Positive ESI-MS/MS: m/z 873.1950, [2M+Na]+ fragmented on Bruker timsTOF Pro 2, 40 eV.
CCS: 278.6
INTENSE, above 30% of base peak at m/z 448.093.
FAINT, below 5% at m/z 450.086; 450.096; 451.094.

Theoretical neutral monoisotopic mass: 425.1045
Assigned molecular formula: C21H19N3O5S
